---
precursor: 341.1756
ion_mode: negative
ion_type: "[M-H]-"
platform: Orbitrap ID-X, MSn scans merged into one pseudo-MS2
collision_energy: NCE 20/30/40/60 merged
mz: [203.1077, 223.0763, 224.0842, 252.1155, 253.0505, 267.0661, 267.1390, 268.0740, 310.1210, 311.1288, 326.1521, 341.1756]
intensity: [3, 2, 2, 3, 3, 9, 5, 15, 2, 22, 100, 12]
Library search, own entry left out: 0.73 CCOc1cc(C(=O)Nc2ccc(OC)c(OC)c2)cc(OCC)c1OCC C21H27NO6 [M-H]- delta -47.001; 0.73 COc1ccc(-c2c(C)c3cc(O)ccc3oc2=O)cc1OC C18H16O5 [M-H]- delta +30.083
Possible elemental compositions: C21H26O4 (-0.7 ppm), C16H26F4O3 (+3.1 ppm), C22H22N4 (-4.6 ppm); 22 CHNOPSFCl formulas within 5 ppm
Empirical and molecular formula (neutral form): C21H26O4
RDBE: 9
What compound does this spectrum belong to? Neotriptophenolide
Translate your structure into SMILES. COc1c(C(C)C)cc(O)c2c1CCC1C3=C(CCC21C)C(=O)OC3
Characteristic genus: Tripterygium
